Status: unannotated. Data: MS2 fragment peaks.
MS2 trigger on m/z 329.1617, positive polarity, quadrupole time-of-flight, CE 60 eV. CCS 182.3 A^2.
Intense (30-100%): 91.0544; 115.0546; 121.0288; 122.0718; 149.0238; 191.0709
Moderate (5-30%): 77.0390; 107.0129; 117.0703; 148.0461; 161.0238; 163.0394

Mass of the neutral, [M+H]+ basis: 329.1617 - 1.0073 = 328.1544 Da
43 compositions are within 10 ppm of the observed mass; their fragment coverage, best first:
C17H20N4O3 +2.7 ppm, 96%
C14H21FN4O4 -0.8 ppm, 93%
C14H24N4O3S -7.6 ppm, 93%
Formula C17H20N4O3 matches the most product ion signal (+2.7 ppm, 10 rings plus double bonds).
Main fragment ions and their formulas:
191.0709 C11H11O3+, loss of C6H10N4
149.0238 C8H5O3+, loss of C9H16N4
122.0718 C6H8N3+, loss of C11H13NO3
121.0288 C7H5O2+, loss of C10H16N4O
91.0544 C7H7+, loss of C10H14N4O3; benzyl/tropylium
Solution: 7-hydroxy-2,2-dimethyl-N-{2-[(pyrimidin-2-yl)amino]ethyl}-2,3-dihydro-1-benzofuran-6-carboxamide (C17H20N4O3), SMILES N(CCNC(=O)c1ccc2c(c1O)OC(C)(C)C2)c1ncccn1.
